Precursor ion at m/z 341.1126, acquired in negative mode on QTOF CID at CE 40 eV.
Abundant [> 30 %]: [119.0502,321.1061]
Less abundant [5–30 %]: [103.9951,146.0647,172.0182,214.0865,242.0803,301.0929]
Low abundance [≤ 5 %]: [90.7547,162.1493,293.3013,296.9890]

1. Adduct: [M-H]-
2. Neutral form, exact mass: 342.1191
3. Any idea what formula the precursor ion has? C16H16F3N2O3-
4. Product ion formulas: 321.1061 C16H15F2N2O3-; 119.0502 C8H7O-; 103.9951 C3F2NO-
5. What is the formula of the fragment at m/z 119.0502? C8H7O-
6. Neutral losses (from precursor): FH (hydrogen fluoride) to 321.1061
7. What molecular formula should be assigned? C16H17F3N2O3
8. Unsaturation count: 8
9. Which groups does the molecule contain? amide, lactam, phenol, benzene ring, trifluoromethyl
10. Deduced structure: FC(F)(F)CN1CC(C(=O)N2CCc3ccc(O)cc3C2)CC1=O
